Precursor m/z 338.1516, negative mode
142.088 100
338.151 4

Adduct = [M-H]-
Candidate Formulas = C19H21N3O3 (+1.7 ppm), C14H22ClN7O (+4.2 ppm), C13H26ClN3O5 (+8.2 ppm); 43 CHNOPSFCl formulas within 10 ppm
Formula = C19H21N3O3
Rdbe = 11
Groups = carboxylic acid, urea, benzene ring, pyridine, piperidine
Smiles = O=C(O)CC1CCCN(C(=O)Nc2ccnc(-c3ccccc3)c2)C1
Instrument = Bruker timsTOF Pro 2
Collision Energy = 20 eV
Ccs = 186.9
